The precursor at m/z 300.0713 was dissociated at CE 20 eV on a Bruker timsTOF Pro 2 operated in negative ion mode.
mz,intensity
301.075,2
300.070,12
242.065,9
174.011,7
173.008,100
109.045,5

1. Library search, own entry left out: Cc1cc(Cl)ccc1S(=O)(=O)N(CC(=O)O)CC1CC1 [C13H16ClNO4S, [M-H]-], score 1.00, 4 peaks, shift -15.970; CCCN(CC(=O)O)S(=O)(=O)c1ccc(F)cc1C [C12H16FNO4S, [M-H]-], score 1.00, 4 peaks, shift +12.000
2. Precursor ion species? [M-H]-
3. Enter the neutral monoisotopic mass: 301.0784
4. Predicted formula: C13H16FNO4S
5. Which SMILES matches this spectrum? Cc1cc(S(=O)(=O)N(CC(=O)O)C2CCC2)ccc1F
